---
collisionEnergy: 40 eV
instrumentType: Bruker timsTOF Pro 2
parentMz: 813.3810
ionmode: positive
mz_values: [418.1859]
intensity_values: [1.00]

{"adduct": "[2M+Na]+", "formula": "C21H25N5O3", "rdbe": "12"}
